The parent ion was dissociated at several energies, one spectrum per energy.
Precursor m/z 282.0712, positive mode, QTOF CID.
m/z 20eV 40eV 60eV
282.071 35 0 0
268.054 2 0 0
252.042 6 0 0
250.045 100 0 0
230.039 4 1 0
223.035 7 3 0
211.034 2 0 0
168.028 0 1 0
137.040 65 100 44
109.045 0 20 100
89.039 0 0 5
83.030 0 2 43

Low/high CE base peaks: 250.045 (C11H9FN3OS+) / 109.045 (C7H6F+).
Which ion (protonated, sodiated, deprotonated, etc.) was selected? [M+H]+. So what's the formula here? C12H12FN3O2S. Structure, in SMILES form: COCc1nsc(NC(=O)c2cc(C)ccc2F)n1. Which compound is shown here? 2-fluoro-N-[3-(methoxymethyl)-1,2,4-thiadiazol-5-yl]-5-methylbenzamide.
